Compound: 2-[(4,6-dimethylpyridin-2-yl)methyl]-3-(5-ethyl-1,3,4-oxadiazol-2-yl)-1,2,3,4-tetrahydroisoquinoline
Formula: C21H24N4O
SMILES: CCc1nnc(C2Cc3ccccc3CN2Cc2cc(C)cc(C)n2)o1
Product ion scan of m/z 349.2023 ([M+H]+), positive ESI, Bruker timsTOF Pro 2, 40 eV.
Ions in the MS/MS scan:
**dominant** 121.089 [C8H11N+],130.066 [C9H8N+],251.155 [C17H19N2+]
**intermediate** 120.082 [C8H10N+],122.097 [C8H12N+],131.073 [C9H9N+],234.129 [C17H16N+],249.140 [C17H17N2+]
Collision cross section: 185.4
